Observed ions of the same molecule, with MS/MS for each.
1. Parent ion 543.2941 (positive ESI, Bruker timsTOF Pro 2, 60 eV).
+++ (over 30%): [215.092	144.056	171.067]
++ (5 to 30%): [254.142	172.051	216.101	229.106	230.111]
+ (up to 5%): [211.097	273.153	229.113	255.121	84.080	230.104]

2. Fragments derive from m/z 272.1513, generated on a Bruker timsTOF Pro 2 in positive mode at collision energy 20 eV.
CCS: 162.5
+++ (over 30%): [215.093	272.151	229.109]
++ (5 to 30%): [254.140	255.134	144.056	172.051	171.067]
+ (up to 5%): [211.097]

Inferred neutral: 271.1434 from 543.2941 as [2M+H]+, 271.1440 from 272.1513 as [M+H]+
Which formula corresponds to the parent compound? C14H17N5O. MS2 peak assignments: from the [M+H]+ precursor, 254.140 C14H16N5+, 229.109 C12H13N4O+, 215.093 C11H11N4O+, 172.051 C9H6N3O+, 144.056 C8H6N3+. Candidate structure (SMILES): CC1CN(C(=O)c2cc(-n3cccn3)ccn2)CCN1.
